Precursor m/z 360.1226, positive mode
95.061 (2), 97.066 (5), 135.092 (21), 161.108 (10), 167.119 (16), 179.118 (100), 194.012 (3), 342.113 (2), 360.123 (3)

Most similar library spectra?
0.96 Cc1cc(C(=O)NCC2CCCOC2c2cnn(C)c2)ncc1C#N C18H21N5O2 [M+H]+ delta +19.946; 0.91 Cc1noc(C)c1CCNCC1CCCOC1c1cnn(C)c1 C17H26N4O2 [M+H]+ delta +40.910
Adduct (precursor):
[M+H]+
Computed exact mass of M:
359.1149
State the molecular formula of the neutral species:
C17H18ClN5O2
Peak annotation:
179.118 C10H15N2O+; 167.119 C9H15N2O+; 135.092 C8H11N2+
Enter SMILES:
Cn1cc(C2OCCCC2CNC(=O)c2ncc(C#N)cc2Cl)cn1
Instrument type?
Bruker timsTOF Pro 2
Energy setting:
20 eV
CCS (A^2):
191.5
